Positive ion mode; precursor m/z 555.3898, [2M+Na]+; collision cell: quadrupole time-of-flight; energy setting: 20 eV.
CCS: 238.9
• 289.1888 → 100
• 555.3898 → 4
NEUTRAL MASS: 266.1994
FORMULA: C15H26N2O2
